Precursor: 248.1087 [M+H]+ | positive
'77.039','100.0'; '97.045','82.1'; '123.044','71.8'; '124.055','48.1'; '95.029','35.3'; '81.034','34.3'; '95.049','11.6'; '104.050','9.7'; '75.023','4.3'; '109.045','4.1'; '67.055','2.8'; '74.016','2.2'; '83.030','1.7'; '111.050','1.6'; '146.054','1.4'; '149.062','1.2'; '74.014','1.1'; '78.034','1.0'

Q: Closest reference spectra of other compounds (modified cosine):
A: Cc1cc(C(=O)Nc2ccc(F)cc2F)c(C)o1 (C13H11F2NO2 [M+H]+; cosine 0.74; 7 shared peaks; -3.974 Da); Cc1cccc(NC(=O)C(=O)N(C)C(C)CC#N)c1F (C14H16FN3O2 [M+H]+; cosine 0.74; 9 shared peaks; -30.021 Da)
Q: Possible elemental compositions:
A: C7H14FN7S (-0.5 ppm), C5H16F2N5O2P (+1.8 ppm), C14H14FNO2 (+2.3 ppm), C11H15F2NO3 (-2.3 ppm), C9H15ClFN5 (+5.8 ppm); 13 CHNOPSFCl formulas within 10 ppm
Q: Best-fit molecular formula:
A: C14H14FNO2
Q: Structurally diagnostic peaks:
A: 109.045 = fluorobenzyl; 77.039 = phenyl
Q: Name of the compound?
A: N-(2-fluoro-4-methylphenyl)-2,5-dimethylfuran-3-carboxamide
Q: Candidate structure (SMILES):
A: c1cc(C)cc(F)c1NC(=O)c1cc(C)oc1C
Q: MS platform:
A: Bruker timsTOF Pro 2
Q: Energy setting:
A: 60 eV
Q: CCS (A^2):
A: 155.1
